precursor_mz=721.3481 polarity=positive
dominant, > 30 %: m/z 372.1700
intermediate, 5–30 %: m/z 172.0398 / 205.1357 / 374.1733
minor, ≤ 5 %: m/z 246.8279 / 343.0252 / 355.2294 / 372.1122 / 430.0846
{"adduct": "[2M+Na]+", "neutral_mass": "349.1790", "formula": "C21H23N3O2", "fragments": "172.0398 C10H6NO2+", "smiles": "O=C1CC(CC(=O)N2CCC(c3ccccn3)CC2)c2ccccc2N1", "name": "4-{2-oxo-2-[4-(pyridin-2-yl)piperidin-1-yl]ethyl}-1,2,3,4-tetrahydroquinolin-2-one", "instrument": "Bruker timsTOF Pro 2", "collision_energy": "20/40/60 eV combined", "ccs": "265.4"}
